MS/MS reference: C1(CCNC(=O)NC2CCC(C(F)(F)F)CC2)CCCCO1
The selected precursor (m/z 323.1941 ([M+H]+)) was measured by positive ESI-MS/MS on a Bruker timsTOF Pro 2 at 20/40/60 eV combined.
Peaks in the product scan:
{130.123, 100}; {323.194, 41}; {168.100, 35}; {95.086, 18}; {156.102, 16}; {113.097, 14}; {71.050, 9}; {111.081, 5}; {131.067, 4}; {111.061, 4}; {67.055, 3}; {109.045, 2}; {93.070, 2}
CCS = 178.7
